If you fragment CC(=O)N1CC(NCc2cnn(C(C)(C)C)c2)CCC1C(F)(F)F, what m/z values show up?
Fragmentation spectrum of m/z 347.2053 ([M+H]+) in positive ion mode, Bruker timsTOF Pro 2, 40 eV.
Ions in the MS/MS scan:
81.0451 999 C4H5N2+
137.1083 101
152.0691 163 C6H9F3N+
194.0799 55 C8H11F3NO+
CCS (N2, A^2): 202.5
